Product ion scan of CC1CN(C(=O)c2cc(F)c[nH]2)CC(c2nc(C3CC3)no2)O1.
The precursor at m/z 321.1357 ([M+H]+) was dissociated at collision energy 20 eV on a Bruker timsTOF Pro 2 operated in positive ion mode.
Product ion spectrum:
intense (over 30%): 210.1243
moderate (5 to 30%): 100.0760, 109.0396, 112.0198, 169.0778, 208.1088, 236.1036, 321.1361
Ion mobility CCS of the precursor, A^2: 172.0
